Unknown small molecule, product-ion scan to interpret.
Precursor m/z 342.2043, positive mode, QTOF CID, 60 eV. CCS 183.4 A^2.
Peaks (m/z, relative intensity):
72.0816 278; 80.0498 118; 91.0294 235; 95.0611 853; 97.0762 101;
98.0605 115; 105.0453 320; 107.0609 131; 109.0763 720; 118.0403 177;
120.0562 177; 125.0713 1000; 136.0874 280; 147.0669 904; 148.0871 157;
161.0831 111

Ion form [M+H]+; neutral M computed as 342.2043 - 1.0073 = 341.1970.
Within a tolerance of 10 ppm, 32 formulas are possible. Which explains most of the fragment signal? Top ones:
C14H24FN7O2 -1.5 ppm, 100%
C17H23N7O +1.8 ppm, 100%
C15H28N5O2P -3.0 ppm, 100%
C14H27N7OS -8.1 ppm, 100%
Candidate C17H23N7O preferred (+1.8 ppm, RDBE 10); candidates such as C14H24FN7O2 achieve the same coverage only with more heteroatom kinds.
Key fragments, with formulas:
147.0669 C7H7N4+, loss of C10H17N3O
136.0874 C7H10N3+, loss of C10H14N4O
125.0713 C6H9N2O+, loss of C11H15N5
120.0562 C6H6N3+, loss of C11H18N4O
109.0763 C6H9N2+, loss of C11H15N5O
105.0453 C6H5N2+, loss of C11H19N5O
95.0611 C5H7N2+, loss of C12H17N5O
91.0294 C5H3N2+, loss of C12H21N5O
72.0816 C4H10N+, loss of C13H14N6O
The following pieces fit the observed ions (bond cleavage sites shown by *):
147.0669 *CNc1nc(C)cc(C#N)n1
136.0874 *C(c1cnn(C)c1)N(*)CC
120.0562 *c1nc(C)cc(C#N)n1
95.0611 *C(*)c1cnn(C)c1
Final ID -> CCN1CCOC(CNc2nc(C)cc(C#N)n2)C1c1cnn(C)c1 | C17H23N7O
